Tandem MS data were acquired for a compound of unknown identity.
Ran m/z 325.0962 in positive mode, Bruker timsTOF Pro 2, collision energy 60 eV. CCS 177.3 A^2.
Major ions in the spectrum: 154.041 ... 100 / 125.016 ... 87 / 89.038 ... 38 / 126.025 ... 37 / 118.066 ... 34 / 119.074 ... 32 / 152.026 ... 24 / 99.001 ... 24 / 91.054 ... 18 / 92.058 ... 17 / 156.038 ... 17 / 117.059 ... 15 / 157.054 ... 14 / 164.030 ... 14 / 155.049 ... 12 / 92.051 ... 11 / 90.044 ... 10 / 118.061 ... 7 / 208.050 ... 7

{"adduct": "[M+H]+", "formula": "C15H17ClN2O4", "smiles": "Cc1ccc(Cl)cc1N1CC(C(=O)NCCC(=O)O)CC1=O"}
